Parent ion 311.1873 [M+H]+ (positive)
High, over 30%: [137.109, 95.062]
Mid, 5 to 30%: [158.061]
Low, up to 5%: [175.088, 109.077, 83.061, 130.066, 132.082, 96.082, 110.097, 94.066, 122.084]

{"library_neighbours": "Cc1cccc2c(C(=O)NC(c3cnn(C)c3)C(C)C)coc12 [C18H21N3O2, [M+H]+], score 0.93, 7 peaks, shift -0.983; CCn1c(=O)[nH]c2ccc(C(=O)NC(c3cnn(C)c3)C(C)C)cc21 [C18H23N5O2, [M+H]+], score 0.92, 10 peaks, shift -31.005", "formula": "C18H22N4O", "precursor_ion": "C18H23N4O+", "fragments": "158.061 C10H8NO+, 137.109 C8H13N2+, 95.062 C5H7N2+", "rdbe": "10", "smiles": "CC(C)C(NC(=O)c1cn(C)c2ccccc12)c1cnn(C)c1", "instrument": "Bruker timsTOF Pro 2", "collision_energy": "stepped 20/40/60 eV", "ccs": "177.4"}
